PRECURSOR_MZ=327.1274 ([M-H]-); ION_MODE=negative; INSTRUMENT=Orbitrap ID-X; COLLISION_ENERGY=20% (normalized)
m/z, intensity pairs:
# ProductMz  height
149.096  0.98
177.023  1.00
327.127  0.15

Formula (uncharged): C17H20N4OS
Anyone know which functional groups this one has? thioether, benzene ring, imidazole, pyrimidine
What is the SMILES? Cc1ccc(C(C)C)c(OCCSc2ncnc3nc[nH]c23)c1
